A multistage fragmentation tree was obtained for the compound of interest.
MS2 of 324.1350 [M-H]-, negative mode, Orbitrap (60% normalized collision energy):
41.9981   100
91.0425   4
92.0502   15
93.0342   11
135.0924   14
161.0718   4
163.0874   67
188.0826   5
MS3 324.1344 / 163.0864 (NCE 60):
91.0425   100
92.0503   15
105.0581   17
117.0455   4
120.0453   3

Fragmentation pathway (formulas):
C18H18N3O3-, minus C9H7NO2 gives C9H11N2O-
Formula: C18H19N3O3
Smiles: CN(C)C(=O)c1cccc(NC(=O)NC2COc3ccccc32)c1
